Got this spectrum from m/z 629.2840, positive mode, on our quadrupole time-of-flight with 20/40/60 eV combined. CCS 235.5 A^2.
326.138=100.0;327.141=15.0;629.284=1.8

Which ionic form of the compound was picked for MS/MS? [2M+Na]+. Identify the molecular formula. C17H21NO4.
